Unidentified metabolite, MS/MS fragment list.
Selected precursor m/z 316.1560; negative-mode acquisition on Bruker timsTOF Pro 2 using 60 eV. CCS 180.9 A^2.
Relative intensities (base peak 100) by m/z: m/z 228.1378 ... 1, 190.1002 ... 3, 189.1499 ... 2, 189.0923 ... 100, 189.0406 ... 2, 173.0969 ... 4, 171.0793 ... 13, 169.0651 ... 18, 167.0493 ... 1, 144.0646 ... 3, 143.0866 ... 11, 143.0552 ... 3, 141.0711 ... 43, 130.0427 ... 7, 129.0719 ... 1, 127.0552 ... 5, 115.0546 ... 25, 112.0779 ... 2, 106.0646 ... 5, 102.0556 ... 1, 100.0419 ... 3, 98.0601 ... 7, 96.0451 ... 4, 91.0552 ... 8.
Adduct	[M-H]-
Formula	C18H23NO4
Smiles	O=C(O)CC1CN(C(=O)CC2CCc3ccccc3C2)CCO1
